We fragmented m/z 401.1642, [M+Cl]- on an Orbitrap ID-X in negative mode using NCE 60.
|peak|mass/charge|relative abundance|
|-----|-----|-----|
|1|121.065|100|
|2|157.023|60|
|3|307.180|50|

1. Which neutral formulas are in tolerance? C22H26N2O3 (+1.2 ppm), C14H27F5N2O3 (+1.7 ppm), C16H27N6O2P (+4.1 ppm); 25 CHNOPSFCl formulas within 5 ppm
2. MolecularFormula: C22H26N2O3
3. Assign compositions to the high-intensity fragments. 307.180 C20H23N2O-
4. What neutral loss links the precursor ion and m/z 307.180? C2H3ClO2
5. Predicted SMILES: CCc1cccc(OCC(=O)Nc2cccc(C(=O)N3CCCCC3)c2)c1
